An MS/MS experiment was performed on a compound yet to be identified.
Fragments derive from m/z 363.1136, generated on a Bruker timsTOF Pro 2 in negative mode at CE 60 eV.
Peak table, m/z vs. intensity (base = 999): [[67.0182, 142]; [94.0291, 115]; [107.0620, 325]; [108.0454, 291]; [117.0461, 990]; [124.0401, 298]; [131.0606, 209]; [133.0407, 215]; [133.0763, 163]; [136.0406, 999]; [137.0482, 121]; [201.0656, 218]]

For [M-H]- the neutral molecule weighs 363.1136 + 1.0073 = 364.1209.
Elemental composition C16H20N4O4S (+1.0 ppm, RDBE 9), picked from 107 formulas within 10 ppm.
Sub-formulas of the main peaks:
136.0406 C7H6NO2-, loss of C9H13N3O2S
133.0763 C8H9N2-, loss of C8H10N2O4S
131.0606 C8H7N2-, loss of C8H12N2O4S
124.0401 C6H6NO2-, loss of C10H13N3O2S
117.0461 C7H5N2-, loss of C9H14N2O4S
108.0454 C6H6NO-, loss of C10H13N3O3S
107.0620 C6H7N2-, loss of C10H12N2O4S
Structure: CNS(=O)(=O)c1cc(C(=O)N2CCN(c3cnccc3C)CC2)co1 (C16H20N4O4S).
